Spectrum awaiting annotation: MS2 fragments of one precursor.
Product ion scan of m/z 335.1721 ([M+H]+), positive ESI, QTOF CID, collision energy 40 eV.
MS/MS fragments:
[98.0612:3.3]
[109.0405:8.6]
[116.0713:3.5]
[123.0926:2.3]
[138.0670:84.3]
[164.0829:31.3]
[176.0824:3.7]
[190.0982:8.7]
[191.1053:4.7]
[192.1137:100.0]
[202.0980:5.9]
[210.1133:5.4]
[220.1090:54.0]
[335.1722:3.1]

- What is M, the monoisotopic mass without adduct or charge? 334.1641
- Composition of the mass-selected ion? C16H23N4O4+
- Which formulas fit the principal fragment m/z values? 220.1090 C11H14N3O2+; 192.1137 C10H14N3O+; 138.0670 C6H8N3O+
- Looking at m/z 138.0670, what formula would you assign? C6H8N3O+
- Identify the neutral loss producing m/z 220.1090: C5H9NO2
- Assigned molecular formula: C16H22N4O4
- Double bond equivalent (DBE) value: 8
- What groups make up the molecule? carboxylic acid, amide, methoxy, piperidine, pyrrolidine, pyrimidine
- Compound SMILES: COc1ccnc(N2CCC(C(=O)N3CCC(C(=O)O)C3)CC2)n1
- Can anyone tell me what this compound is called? 1-[1-(4-methoxypyrimidin-2-yl)piperidine-4-carbonyl]pyrrolidine-3-carboxylic acid
